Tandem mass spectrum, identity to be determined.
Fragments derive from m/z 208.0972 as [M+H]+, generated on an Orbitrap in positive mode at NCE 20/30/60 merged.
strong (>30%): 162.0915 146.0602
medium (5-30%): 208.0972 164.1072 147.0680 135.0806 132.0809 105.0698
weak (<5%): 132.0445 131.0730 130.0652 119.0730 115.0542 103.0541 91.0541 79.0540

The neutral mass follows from [M+H]+ as 208.0972 - 1.0073 = 207.0899 Da.
Filtering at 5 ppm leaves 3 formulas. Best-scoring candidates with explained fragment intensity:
C11H13NO3 +1.8 ppm, 100%
C9H15F2NS +2.9 ppm, 2%
C8H14FNO4 -3.7 ppm, 0%
Second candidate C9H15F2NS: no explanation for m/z 162.0915. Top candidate C11H13NO3: C10H12NO+.
Formula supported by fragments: C11H13NO3, +1.8 ppm, RDBE 6.
Main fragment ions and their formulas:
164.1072 C10H14NO+, loss of carbon dioxide (CO2)
162.0915 C10H12NO+, loss of formic acid (or H2O + CO) (CH2O2)
147.0680 C9H9NO+, loss of C2H5O2
146.0602 C9H8NO+, loss of C2H6O2
135.0806 C9H11O+, loss of C2H3NO2
132.0809 C9H10N+, loss of C2H4O3
105.0698 C8H9+, loss of C3H5NO3
Pretty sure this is COc1cccc2c1CCNC2C(=O)O - formula checks out as C11H13NO3.
